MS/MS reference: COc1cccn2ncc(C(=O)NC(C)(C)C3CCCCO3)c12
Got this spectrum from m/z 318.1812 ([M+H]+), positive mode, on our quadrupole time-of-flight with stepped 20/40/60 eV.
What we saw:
104.037:0.039(C6H4N2+) 132.032:0.070(C7H4N2O+) 160.027:0.229(C8H4N2O2+) 175.051:1.000(C9H7N2O2+) 318.182:0.057(C17H24N3O3+)
CCS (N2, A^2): 173.6
